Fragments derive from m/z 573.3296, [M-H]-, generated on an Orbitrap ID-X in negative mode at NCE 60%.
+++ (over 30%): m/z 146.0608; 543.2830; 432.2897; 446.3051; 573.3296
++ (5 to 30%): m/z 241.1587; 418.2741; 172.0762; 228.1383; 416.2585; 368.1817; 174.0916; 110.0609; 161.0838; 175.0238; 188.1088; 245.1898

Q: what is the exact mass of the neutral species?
574.3382
Candidate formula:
C33H45F3N2O3
Name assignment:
CDDO-dhTFEA
SMILES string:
C(NC(=O)C12CCC(C)(C)CC1C1C(=O)CC3C4(C)C=C(C#N)C(=O)C(C)(C)C4CCC3(C)C1(C)CC2)C(F)(F)F
